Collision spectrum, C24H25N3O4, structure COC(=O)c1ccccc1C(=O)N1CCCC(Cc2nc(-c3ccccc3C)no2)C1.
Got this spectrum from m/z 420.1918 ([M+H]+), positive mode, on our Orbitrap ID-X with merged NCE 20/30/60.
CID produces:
# +++ (>30%)
163.0387 [C9H7O3+]
# ++ (5-30%)
133.0280 [C8H5O2+]	135.0436 [C8H7O2+]	160.0390 [C9H6NO2+]	388.1652 [C23H22N3O3+]	420.1906 [C24H26N3O4+]
# + (<5%)
199.0863 [C12H11N2O+]
